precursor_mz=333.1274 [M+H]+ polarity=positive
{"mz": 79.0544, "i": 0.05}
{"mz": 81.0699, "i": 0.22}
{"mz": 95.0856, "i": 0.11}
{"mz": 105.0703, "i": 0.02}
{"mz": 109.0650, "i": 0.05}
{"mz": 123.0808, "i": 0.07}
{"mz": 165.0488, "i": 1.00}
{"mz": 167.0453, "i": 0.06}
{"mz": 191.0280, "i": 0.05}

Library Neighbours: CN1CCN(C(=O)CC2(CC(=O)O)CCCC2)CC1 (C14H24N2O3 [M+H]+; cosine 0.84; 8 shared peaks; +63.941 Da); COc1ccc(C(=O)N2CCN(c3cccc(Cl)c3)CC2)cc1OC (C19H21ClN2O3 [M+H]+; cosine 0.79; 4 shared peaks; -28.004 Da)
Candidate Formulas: C17H20N2O3S (+2.0 ppm), C12H15F3N6O2 (-2.2 ppm), C11H21N6O2PS (+5.1 ppm); 73 CHNOPSFCl formulas within 10 ppm
Formula: C17H20N2O3S
Groups: carboxylic acid, amide, benzene ring, thiazole
Smiles: Cc1ccc2nc(NC(=O)CC3(CC(=O)O)CCCC3)sc2c1
Instrument: Bruker timsTOF Pro 2
Collision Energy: 40 eV
Ccs: 177.9
